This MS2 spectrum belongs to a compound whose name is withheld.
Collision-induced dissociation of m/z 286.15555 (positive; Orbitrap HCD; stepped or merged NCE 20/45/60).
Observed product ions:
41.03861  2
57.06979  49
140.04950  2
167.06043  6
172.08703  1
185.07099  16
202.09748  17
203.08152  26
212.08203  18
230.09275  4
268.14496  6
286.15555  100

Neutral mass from [M+H]+: 286.15555 - 1.0073 = 285.1483 Da.
Within 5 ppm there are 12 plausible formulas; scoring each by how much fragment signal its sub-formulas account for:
C8H21ClFN7O +0.9 ppm, 94%
C7H21FN7O2P +1.5 ppm, 100%
C16H19N3O2 +1.9 ppm, 100%
Result: C16H19N3O2 (+1.9 ppm, RDBE 9). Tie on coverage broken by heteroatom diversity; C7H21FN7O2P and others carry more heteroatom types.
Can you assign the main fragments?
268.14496 C16H18N3O+, loss of water (H2O)
230.09275 C12H12N3O2+, loss of butene (C4H8)
212.08203 C12H10N3O+, loss of C4H10O
202.09748 C11H12N3O+, loss of C5H8O
185.07099 C11H9N2O+, loss of C5H11NO
167.06043 C11H7N2+, loss of C5H13NO2
57.06979 C4H9+, loss of C12H11N3O2; butyl cation
Assign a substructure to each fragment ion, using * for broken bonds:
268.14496 *Cc1ccnc(-c2ccc(NC(=O)C(C)(C)C)nc2)c1
230.09275 *C(=O)Nc1ccc(-c2cc(CO)ccn2)cn1
212.08203 *Cc1ccnc(-c2ccc(NC(*)=O)nc2)c1
202.09748 *Nc1ccc(-c2cc(CO)ccn2)cn1
The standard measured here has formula C16H19N3O2 and structure CC(C)(C)C(=O)Nc1ccc(-c2cc(CO)ccn2)cn1.
